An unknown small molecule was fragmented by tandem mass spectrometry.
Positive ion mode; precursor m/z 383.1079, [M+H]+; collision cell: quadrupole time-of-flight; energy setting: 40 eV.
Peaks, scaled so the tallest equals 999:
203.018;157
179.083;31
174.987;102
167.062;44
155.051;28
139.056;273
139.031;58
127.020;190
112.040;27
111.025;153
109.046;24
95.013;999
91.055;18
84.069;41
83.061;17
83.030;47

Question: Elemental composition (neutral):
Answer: C17H19FN2O5S
Question: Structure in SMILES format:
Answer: N1(S(=O)(=O)c2ccc(F)c(OCC)c2)CCN(C(=O)c2ccco2)CC1
